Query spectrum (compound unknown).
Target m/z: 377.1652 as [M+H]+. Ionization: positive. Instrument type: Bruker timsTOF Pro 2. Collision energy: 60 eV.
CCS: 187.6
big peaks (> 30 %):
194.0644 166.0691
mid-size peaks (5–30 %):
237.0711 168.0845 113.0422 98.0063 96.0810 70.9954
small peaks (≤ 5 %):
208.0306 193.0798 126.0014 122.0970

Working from [M+H]+: M = 377.1652 - 1.0073 = 376.1579 Da.
Mass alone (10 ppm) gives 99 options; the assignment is C18H24N4O3S, error +2.7 ppm, RDBE 9.
Given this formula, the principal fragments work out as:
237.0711 C11H13N2O2S+, loss of C7H12N2O
194.0644 C10H12NOS+, loss of C8H13N3O2
193.0798 C10H13N2S+, loss of C8H12N2O3
168.0845 C9H14NS+, loss of C9H11N3O3
166.0691 C9H12NS+, loss of C9H13N3O3
126.0014 C5H4NOS+, loss of C13H21N3O2
98.0063 C4H4NS+, loss of C14H21N3O3
For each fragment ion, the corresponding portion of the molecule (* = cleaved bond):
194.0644 *C(=O)c1sc(C2CCCC2)nc1C
168.0845 *c1sc(C2CCCC2)nc1C
166.0691 *c1sc(C2CCCC2)nc1C
126.0014 *C(=O)c1sc(*)nc1C
The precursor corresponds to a C18H24N4O3S species with structure COC1CC(c2nnc(C)o2)N(C(=O)c2sc(C3CCCC3)nc2C)C1.
